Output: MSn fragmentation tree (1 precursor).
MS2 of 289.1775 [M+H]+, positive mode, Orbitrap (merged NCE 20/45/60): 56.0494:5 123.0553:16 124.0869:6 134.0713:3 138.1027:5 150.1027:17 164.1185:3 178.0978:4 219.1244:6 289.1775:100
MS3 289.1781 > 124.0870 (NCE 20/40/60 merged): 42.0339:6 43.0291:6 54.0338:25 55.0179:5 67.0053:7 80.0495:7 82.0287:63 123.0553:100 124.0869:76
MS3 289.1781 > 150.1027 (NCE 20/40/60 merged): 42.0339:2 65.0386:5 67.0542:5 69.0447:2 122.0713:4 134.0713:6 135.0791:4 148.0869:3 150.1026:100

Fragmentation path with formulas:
C14H21N6O+ -(C8H11N3O)-> C6H10N3+
C14H21N6O+ -(C6H9N3O)-> C8H12N3+
{"formula": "C14H20N6O", "smiles": "COc1nc(C)cc(N2CCC(c3nncn3C)CC2)n1"}
